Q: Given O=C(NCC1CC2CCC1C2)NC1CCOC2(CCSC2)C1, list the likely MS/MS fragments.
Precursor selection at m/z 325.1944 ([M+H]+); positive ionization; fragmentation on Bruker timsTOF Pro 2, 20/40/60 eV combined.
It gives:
+++ (> 30 %) at m/z 169.1344 [C9H17N2O+], 174.0955 [C8H16NOS+], 325.1954 [C17H29N2O2S+].
++ (5–30 %) at m/z 74.0611 [C3H8NO+], 77.0401 [C6H5+], 93.0710 [C7H9+], 97.0117 [C5H5S+], 105.0708 [C8H9+], 109.1022 [C8H13+], 127.0584 [C7H11S+], 139.0582 [C8H11S+], 157.0692 [C8H13OS+].
